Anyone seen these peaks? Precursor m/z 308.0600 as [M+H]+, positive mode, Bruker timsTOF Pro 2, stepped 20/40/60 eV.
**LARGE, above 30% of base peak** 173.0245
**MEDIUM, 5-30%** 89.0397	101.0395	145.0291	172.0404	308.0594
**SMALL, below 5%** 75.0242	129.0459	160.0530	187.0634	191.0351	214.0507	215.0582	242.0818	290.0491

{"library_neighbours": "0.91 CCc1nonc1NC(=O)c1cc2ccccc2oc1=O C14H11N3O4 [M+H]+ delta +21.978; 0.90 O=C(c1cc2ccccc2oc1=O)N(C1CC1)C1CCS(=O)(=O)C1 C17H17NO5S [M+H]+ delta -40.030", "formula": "C14H13NO5S", "rdbe": "9", "smiles": "O=C(NC1CCS(=O)(=O)C1)c1cc2ccccc2oc1=O"}
